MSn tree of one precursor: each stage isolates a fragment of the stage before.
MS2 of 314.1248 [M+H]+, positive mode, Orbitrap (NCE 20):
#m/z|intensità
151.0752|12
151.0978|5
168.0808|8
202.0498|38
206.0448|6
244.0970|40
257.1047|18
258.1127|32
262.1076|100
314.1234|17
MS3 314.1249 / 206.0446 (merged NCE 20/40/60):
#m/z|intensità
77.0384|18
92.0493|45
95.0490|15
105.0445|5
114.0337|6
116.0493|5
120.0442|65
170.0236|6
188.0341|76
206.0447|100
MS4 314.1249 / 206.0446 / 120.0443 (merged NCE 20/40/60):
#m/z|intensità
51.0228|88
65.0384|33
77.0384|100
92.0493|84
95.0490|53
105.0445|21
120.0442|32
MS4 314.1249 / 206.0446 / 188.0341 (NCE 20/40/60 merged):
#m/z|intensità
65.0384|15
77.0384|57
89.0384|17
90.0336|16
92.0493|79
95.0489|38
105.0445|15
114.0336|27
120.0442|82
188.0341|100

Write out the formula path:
C15H16N5O3+, minus C4H12O3 gives C11H4N5+
Formula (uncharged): C15H15N5O3
SMILES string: O=c1c(C(=O)c2nn[nH]n2)c(O)c2ccccc2n1CCCC
